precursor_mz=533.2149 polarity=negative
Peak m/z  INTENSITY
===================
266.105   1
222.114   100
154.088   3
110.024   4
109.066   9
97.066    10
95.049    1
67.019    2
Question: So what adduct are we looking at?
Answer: [2M-H]-
Question: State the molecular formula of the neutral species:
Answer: C13H17NO5
Question: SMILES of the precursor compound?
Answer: O=C(O)c1ccc(C(=O)NCC2CCCCC2O)o1
Question: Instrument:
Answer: Bruker timsTOF Pro 2
Question: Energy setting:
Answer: 60 eV
Question: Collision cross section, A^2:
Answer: 230.6
